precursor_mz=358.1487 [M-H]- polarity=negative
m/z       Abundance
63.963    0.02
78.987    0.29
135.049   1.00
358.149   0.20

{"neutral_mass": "359.1555", "candidate_formulas": "C20H25NO3S (+1.3 ppm), C11H25N3O10 (+5.5 ppm), C19H28Cl2FN (-6.4 ppm), C13H26FNO9 (-8.9 ppm); 62 CHNOPSFCl formulas within 10 ppm", "formula": "C20H25NO3S", "fragments": "135.049 C5H11O2S-, 78.987 CH3O2S-", "smiles": "CC(C)CS(=O)(=O)CC(=O)NC(C)(c1ccccc1)c1ccccc1", "instrument": "Bruker timsTOF Pro 2", "collision_energy": "20 eV", "ccs": "185.5"}
